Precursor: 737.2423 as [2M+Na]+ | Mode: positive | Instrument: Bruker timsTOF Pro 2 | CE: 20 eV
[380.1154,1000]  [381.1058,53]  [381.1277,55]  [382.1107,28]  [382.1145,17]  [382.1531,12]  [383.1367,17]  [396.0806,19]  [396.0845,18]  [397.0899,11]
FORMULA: C17H19N5O2S
RDBE: 11
